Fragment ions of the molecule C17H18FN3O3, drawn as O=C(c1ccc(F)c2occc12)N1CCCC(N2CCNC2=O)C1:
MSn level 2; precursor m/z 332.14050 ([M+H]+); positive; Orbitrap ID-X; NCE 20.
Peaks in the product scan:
x = np.array([152.11816,163.01895,196.10809,246.09261,332.14026])
relInt = np.array([21,100,15,10,63])
annotation = ["C8H14N3+","C9H4FO2+","C9H14N3O2+","C14H13FNO2+","C17H19FN3O3+"]
